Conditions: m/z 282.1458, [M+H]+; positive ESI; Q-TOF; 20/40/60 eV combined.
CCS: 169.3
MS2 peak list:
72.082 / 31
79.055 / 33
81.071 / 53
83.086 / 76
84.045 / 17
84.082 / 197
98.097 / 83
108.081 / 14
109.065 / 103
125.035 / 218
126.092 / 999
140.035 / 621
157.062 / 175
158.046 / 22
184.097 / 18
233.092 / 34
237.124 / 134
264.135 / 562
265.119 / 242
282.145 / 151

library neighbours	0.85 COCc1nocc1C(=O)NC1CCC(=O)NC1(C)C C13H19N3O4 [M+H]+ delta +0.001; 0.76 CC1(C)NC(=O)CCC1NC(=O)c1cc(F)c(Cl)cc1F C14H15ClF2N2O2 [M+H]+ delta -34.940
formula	C13H19N3O4
neutral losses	H2O (water) to 264.135
smiles	CC1(C)NC(=O)CCC1NC(=O)c1coc(COC)n1
